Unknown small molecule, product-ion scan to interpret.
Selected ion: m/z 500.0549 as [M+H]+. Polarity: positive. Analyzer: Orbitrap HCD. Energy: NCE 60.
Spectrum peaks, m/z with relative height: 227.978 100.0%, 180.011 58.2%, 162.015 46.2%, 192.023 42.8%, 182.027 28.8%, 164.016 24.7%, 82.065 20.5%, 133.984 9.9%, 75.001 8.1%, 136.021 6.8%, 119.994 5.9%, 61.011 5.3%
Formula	C18H21N5O4S4
Smiles	CCSc1nnc(NC(=O)C2CCN(S(=O)(=O)c3ccc4c(c3)sc(=O)n4C)CC2)s1
